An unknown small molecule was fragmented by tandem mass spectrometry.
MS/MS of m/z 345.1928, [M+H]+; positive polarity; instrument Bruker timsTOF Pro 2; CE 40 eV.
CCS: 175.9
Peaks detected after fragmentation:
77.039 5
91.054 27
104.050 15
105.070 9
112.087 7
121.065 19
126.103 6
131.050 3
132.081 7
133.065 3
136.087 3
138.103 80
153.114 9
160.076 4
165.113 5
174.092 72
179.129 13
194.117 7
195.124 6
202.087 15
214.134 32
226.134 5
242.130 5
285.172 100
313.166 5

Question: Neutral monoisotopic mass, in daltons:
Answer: 344.1848
Question: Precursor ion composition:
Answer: C18H25N4O3+
Question: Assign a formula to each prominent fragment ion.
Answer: 285.172 C16H21N4O+, 174.092 C11H12NO+, 138.103 C7H12N3+
Question: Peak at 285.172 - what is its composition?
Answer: C16H21N4O+
Question: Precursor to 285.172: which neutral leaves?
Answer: C2H4O2
Question: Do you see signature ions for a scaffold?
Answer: 91.054 = benzyl/tropylium
Question: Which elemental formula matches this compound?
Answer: C18H24N4O3
Question: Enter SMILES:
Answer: CCCc1n[nH]c(C2CN(C(=O)C(OC)c3ccccc3)CCO2)n1
Question: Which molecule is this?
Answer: 2-methoxy-2-phenyl-1-[2-(3-propyl-1H-1,2,4-triazol-5-yl)morpholin-4-yl]ethan-1-one
